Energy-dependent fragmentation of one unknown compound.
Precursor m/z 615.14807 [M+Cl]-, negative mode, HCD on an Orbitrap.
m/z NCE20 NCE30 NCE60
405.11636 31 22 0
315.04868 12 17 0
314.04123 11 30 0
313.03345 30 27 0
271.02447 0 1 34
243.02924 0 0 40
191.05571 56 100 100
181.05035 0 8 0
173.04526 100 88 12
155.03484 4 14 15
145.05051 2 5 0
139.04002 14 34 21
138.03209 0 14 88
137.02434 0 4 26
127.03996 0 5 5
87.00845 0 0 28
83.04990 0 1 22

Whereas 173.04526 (C7H9O5-) is the most intense fragment under gentle conditions, 191.05571 (C7H11O6-) prevails under harsh ones.
formula: C27H32O14
smiles: O=C(OCC1OC(Oc2ccc(O)cc2COC(=O)C2(O)C(O)CCC(O)C2O)C(O)C(O)C1O)c1ccccc1
